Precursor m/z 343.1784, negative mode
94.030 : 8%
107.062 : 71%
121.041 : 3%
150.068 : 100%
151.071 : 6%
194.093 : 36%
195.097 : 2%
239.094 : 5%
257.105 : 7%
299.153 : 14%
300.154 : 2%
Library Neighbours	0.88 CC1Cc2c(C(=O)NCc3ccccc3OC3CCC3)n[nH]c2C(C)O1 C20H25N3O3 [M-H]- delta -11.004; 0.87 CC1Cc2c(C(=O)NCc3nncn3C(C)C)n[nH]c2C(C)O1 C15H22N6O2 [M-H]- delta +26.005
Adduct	[M-H]-
Neutral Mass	344.1848
Formula	C18H24N4O3
Precursor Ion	C18H23N4O3-
Smiles	CC(C)Oc1ncccc1CNC(=O)c1n[nH]c2c1CC(C)OC2C
Instrument	Bruker timsTOF Pro 2
Collision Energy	40 eV
Ccs	194.5
